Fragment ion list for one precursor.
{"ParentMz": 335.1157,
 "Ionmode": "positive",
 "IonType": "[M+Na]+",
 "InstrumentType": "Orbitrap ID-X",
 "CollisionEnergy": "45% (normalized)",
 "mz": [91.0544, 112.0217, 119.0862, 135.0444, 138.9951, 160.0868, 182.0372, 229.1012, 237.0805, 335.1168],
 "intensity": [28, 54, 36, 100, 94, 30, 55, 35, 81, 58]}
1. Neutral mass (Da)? 312.1256
2. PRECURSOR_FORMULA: C13H20N4NaO3S+
3. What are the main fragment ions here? 229.1012 C10H17N2O2S+, 135.0444 C8H7O2+, 112.0217 C5H6NS+
4. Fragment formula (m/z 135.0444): C8H7O2+
5. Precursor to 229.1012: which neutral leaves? C3H3N2NaO
6. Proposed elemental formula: C13H20N4O3S
7. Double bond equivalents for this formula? 6
8. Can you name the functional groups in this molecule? amide, tertiary amine, thioether, morpholine
9. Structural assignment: Cc1nnc(CN2CCOC(C(=O)N3CCSCC3)C2)o1
